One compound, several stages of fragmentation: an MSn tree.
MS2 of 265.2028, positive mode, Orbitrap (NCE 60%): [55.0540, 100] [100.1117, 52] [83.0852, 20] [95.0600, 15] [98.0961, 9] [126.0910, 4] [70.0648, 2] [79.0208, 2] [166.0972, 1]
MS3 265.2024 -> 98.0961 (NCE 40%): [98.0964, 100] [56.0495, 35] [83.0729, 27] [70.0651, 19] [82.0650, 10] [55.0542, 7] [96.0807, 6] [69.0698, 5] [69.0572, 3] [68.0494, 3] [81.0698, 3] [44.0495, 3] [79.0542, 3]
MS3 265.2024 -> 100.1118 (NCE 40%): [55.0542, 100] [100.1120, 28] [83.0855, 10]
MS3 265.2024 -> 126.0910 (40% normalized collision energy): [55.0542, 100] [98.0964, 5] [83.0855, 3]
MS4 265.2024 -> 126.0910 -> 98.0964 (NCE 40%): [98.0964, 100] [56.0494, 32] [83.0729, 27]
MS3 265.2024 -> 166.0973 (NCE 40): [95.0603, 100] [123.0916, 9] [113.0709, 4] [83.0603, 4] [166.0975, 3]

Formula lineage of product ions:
C14H25N4O+ -(C8H13N3O)-> C6H12N+
C14H25N4O+ -(C8H11N3O)-> C6H14N+
C14H25N4O+ -(C7H13N3)-> C7H12NO+ -(CO)-> C6H12N+
C14H25N4O+ -(C6H13N)-> C8H12N3O+
1. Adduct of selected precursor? [M+H]+
2. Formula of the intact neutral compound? C14H24N4O
3. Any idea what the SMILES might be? Cc1[nH]ncc1CCCNC(=O)N1CCCCC1C
